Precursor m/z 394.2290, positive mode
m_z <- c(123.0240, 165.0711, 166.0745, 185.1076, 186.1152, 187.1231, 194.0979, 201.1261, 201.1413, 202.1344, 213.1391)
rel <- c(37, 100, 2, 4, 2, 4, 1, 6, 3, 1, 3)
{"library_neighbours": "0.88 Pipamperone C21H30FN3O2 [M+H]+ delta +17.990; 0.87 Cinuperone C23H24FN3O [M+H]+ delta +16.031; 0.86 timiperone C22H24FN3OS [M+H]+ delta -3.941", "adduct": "[M+H]+", "neutral_mass": "393.2216", "formula": "C24H28FN3O", "fragments": "213.1391 C14H17N2+; 187.1231 C12H15N2+; 185.1076 C12H13N2+; 165.0711 C10H10FO+; 123.0240 C7H4FO+", "groups": "ketone, tertiary amine, aniline nitrogen, benzene ring, piperidine, aryl fluoride", "name": "lumateperone", "smiles": "CN1CCN2c3c(cccc31)C1CN(CCCC(=O)c3ccc(F)cc3)CCC12", "instrument": "Orbitrap ID-X", "collision_energy": "NCE 45%"}
